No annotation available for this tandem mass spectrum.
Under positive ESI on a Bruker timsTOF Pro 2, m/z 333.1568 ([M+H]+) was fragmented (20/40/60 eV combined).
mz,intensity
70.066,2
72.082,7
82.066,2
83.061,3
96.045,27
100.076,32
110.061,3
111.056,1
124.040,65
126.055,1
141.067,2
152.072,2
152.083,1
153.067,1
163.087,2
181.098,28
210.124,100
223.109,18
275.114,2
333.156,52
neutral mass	332.1485
formula	C16H20N4O4
rdbe	9
groups	amide, morpholine
smiles	Cc1cc(CC(=O)N2CC(C)OC(c3nc(C4CC4)no3)C2)no1
